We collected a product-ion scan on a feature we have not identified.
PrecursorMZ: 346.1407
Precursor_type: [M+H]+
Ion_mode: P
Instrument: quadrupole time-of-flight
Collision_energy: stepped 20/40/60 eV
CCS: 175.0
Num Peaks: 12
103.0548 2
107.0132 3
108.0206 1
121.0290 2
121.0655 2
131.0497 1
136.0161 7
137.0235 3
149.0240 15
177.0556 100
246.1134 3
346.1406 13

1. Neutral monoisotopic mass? 345.1325
2. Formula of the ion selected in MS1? C17H20N3O5+
3. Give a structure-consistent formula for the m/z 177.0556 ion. C10H9O3+
4. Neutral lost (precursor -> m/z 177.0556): C7H11N3O2
5. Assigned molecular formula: C17H19N3O5
6. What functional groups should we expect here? amide; benzene ring; pyrazole
7. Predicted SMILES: O=C(NC1COCC1Oc1cn[nH]c1)c1cccc2c1OCCCO2
8. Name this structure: N-[(3S,4S)-4-(1H-pyrazol-4-yloxy)oxolan-3-yl]-3,4-dihydro-2H-1,5-benzodioxepine-6-carboxamide
